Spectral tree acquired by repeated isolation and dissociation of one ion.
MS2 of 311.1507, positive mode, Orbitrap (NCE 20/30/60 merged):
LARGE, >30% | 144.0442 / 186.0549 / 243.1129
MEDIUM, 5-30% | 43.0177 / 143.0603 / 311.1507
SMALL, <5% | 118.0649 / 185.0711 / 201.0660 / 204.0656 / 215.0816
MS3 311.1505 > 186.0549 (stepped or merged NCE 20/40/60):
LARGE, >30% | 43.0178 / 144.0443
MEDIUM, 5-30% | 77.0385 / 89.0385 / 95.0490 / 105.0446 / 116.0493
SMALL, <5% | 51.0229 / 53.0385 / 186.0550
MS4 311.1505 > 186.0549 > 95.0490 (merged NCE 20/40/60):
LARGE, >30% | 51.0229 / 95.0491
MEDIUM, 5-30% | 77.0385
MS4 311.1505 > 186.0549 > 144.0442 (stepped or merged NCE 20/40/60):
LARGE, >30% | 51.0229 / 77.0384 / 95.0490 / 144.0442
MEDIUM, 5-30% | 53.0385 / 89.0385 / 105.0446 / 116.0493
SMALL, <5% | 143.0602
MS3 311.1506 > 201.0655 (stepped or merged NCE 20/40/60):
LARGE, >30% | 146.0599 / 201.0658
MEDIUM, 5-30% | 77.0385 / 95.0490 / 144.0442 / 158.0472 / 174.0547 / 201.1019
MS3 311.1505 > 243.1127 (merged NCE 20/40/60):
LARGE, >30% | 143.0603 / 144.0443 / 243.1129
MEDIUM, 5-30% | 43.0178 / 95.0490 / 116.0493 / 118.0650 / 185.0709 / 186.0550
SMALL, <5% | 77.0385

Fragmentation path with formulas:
C17H19N4O2+ -(C6H11N3)-> C11H8NO2+ -(C2H2O)-> C9H6NO+
C17H19N4O2+ -(C6H10N2)-> C11H9N2O2+
C17H19N4O2+ -(C3H4N2)-> C14H15N2O2+
Question: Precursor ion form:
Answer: [M+H]+
Question: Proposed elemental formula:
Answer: C17H18N4O2
Question: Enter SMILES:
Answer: c1cccc(-c2noc(C)c2C(=O)NCCCn2ccnc2)c1
